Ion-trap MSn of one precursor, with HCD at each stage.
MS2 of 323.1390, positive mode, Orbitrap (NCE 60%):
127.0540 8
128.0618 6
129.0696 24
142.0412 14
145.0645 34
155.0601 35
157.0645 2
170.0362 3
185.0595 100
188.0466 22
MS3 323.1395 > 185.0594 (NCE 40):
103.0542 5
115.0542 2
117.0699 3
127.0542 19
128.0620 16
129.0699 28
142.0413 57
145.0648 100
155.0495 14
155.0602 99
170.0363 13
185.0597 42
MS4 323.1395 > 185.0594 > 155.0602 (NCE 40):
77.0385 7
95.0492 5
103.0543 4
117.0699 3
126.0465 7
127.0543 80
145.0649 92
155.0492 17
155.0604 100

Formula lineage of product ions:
C19H19N2O3+ -(C7H10N2O)-> C12H9O2+
Adduct: [M+H]+
Formula: C19H18N2O3
Smiles: COc1cc2ccccc2cc1C(=O)Nc1onc2c1CCCC2
